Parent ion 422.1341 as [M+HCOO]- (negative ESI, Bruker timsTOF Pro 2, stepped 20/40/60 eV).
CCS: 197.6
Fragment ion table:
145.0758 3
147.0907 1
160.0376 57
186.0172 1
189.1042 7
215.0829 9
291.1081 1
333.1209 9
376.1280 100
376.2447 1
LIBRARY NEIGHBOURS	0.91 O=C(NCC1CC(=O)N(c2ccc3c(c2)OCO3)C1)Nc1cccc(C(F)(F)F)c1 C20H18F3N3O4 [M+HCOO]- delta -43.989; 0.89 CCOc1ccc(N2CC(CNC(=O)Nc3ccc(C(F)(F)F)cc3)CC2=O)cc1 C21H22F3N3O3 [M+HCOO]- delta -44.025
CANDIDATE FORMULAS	C19H18F3N3O2 (+2.1 ppm), C16H25ClFN3O2S (+5.0 ppm), C15H14F3N9 (+9.2 ppm); 106 CHNOPSFCl formulas within 10 ppm
FORMULA	C19H18F3N3O2
FRAGMENTS	376.1280 C19H17F3N3O2-; 215.0829 C12H11N2O2-; 160.0376 C7H5F3N-; 145.0758 C9H9N2-
RDBE	11
GROUPS	amide; urea; benzene ring; trifluoromethyl
SMILES	CC(=O)Nc1cccc2c1CCN(C(=O)Nc1ccc(C(F)(F)F)cc1)C2
